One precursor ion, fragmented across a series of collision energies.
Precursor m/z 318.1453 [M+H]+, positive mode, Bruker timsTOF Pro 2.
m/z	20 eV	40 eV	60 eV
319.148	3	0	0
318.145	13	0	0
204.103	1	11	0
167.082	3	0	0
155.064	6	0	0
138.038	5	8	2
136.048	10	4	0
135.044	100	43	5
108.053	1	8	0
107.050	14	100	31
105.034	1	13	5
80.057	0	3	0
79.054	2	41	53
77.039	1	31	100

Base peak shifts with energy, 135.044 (C8H7O2+) first, then 77.039 (C6H5+) at the top of the ramp.
Q: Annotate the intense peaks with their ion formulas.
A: 204.103 C12H14NO2+; 135.044 C8H7O2+; 107.050 C7H7O+; 105.034 C7H5O+; 79.054 C6H7+; 77.039 C6H5+
Q: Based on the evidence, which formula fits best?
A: C16H19N3O4
Q: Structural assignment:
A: Cn1cc(OC2COCC2NC(=O)c2ccoc2C2CC2)cn1
